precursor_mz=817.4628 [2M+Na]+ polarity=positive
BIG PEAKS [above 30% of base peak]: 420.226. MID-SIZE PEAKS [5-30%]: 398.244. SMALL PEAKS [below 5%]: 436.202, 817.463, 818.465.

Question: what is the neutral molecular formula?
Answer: C23H31N3O3
Question: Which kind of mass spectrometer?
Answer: Bruker timsTOF Pro 2
Question: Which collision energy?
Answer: 20 eV
Question: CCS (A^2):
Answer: 280.9
